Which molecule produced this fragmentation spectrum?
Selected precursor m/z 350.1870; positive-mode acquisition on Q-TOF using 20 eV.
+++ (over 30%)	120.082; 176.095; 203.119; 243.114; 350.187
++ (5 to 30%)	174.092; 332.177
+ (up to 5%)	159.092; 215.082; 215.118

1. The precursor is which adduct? [M+H]+
2. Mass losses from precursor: H2O (water) to 332.177
3. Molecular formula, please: C21H23N3O2
4. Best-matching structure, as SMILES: Cc1ccc(N2CCC(Nc3ccc4c(c3)CCCC(=O)N4)C2=O)cc1
